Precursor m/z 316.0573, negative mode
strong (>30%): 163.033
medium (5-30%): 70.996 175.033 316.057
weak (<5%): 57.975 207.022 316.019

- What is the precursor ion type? [M-H]-
- Suggest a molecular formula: C15H15N3OS2
- Ion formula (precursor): C15H14N3OS2-
- Which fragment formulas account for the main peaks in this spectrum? 175.033 C9H7N2S-; 163.033 C8H7N2S-
- IHD? 10
- Give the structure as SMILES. Cc1nc(-n2cccc2)sc1C(=O)NCCc1ccsc1
- Instrument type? Orbitrap ID-X
- CE: NCE 15
